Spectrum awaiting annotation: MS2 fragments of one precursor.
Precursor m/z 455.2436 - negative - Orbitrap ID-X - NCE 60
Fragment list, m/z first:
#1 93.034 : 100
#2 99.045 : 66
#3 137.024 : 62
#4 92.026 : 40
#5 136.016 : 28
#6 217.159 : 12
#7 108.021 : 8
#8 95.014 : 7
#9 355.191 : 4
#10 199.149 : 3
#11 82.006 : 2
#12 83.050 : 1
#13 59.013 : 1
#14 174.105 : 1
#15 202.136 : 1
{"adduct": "[M-H]-", "neutral_mass": "456.2512", "precursor_ion": "C27H35O6-", "fragments": "137.024 C7H5O3-; 136.016 C7H4O3-; 99.045 C5H7O2-; 93.034 C6H5O-; 92.026 C6H4O-", "formula": "C27H36O6", "rdbe": "10", "class": "Prenol lipids / Sesquiterpenoids", "np_class": "Terpenoids; Sesquiterpenoids", "groups": "ester; phenol; alcohol; benzene ring", "smiles": "c1(C(=O)OC2CC(C)=CC(OC(=O)C(C)=CC)C3(C)CCC(O)(C(C)C)C23)ccc(O)cc1"}
